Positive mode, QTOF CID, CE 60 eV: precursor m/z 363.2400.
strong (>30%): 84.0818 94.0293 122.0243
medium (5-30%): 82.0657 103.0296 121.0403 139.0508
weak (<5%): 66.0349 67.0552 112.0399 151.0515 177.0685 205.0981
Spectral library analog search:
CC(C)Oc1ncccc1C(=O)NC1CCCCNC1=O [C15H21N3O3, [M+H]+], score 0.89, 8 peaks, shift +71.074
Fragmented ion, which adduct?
[M+H]+
Deduce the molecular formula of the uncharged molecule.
C19H30N4O3
Peaks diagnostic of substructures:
84.0818 = tetrahydropyridinium (piperidine type)
Predicted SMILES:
CC(C)Oc1cccc(C(=O)NC2CCN(C(=O)NC(C)(C)C)CC2)n1
Title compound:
N-[1-(tert-butylcarbamoyl)piperidin-4-yl]-6-(propan-2-yloxy)pyridine-2-carboxamide
